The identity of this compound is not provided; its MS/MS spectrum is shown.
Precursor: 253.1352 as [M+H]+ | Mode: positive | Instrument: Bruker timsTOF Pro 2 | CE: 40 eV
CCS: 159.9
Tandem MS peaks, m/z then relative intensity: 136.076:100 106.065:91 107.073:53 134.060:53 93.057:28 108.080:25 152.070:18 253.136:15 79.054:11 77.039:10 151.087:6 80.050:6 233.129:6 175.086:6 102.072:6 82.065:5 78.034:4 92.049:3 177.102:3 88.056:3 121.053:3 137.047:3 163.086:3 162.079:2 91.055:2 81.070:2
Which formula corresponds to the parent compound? C13H17FN2O2
Enter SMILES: c1c(CC)cncc1C(=O)N1CC(F)CC1CO
